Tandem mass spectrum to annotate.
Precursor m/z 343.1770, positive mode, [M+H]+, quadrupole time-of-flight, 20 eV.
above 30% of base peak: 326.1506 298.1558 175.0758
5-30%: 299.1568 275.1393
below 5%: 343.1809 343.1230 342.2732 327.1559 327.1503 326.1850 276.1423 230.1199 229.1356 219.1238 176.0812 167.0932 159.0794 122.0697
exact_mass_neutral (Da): 342.1692
Calculated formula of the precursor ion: C18H23N4O3+
Which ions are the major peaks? 326.1506 C18H20N3O3+; 275.1393 C15H19N2O3+
Assignment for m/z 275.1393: C15H19N2O3+
What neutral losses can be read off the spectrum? H3N (ammonia) to 326.1506
Write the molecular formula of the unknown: C18H22N4O3
What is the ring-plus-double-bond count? 10
Structural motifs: amide, methoxy, benzene ring, pyrazole
Putative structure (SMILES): COc1ccc(CNC(=O)CNC(=O)C2CCc3[nH]ncc3C2)cc1
